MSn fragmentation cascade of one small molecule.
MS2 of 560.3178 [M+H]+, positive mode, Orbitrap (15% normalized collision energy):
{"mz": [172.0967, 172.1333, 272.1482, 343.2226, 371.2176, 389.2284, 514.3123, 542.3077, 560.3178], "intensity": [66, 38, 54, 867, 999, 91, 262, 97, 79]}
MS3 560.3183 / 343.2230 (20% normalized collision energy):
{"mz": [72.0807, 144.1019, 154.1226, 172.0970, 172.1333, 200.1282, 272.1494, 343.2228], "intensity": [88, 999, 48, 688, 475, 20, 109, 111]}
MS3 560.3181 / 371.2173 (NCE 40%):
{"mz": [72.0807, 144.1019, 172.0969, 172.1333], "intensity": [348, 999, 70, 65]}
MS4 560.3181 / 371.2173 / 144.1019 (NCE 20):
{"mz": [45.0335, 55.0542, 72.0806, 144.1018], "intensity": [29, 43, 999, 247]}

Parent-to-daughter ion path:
C26H46N3O10+, minus C9H15NO5 gives C17H31N2O5+
C26H46N3O10+, minus C8H15NO4 gives C18H31N2O6+, minus C11H17NO4 gives C7H14NO2+
- State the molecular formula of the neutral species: C26H45N3O10
- Please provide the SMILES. CC(O)C(=O)NC(C(=O)OC(C(=O)NC(C(=O)OC(C)C(=O)NC(C(=O)O)C(C)C)C(C)C)C(C)C)C(C)C
